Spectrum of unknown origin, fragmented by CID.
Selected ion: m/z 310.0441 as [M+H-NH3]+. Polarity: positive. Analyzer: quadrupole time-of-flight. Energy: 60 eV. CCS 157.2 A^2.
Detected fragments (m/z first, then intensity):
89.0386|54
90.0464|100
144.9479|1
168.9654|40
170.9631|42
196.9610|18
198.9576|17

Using [M+H-NH3]+, the arithmetic 310.0441 + 16.0193 gives 326.0634 Da for M.
Elemental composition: C14H19BrN2O2, +1.2 ppm, RDBE 6.
Interpreting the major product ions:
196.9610 C8H6BrO+, loss of C6H11NO
168.9654 C7H6Br+, loss of C7H11NO2
90.0464 C7H6+, loss of C7H11BrNO2
89.0386 C7H5+, loss of C7H12BrNO2
Structural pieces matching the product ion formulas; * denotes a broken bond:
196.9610 *C(=O)c1ccc(C)cc1Br
168.9654 *c1ccc(C)cc1Br
90.0464 *c1ccc(C)cc1*
89.0386 *c1ccc(C)cc1*
Spectrum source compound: C(C(N)=O)N(CC(C)C)C(=O)c1ccc(C)cc1Br, C14H19BrN2O2.
